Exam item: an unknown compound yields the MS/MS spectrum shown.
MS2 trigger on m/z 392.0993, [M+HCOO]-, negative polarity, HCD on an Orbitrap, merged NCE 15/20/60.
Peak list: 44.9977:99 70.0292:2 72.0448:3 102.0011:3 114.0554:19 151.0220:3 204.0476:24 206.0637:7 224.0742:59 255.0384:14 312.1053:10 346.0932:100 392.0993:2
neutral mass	347.1014
precursor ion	C19H22NO4S2-
fragments	346.0932 C18H20NO2S2-; 224.0742 C11H14NO2S-; 204.0476 C11H10NOS-
neutral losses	CH2O2 (formic acid from the adduct) to 346.0932
formula	C18H21NO2S2
rdbe	9
groups	amide, alcohol, thioether, benzene ring, thiophene
smiles	O=C(CSCc1ccccc1)NCC1(O)CCCc2sccc21
